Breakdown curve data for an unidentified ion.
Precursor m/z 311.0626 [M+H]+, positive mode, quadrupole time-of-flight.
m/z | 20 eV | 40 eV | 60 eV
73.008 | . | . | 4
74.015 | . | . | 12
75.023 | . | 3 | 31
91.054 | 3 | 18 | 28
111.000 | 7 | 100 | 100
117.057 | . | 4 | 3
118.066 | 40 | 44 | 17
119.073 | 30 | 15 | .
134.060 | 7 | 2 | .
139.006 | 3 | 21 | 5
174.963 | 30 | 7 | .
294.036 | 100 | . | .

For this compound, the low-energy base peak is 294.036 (C14H13ClNO2S+) and the high-energy base peak is 111.000 (C6H4Cl+).
Q: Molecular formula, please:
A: C14H15ClN2O2S
Q: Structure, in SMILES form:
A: NC(CNS(=O)(=O)c1ccccc1Cl)c1ccccc1
Q: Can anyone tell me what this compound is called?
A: N-(2-amino-2-phenylethyl)-2-chlorobenzene-1-sulfonamide
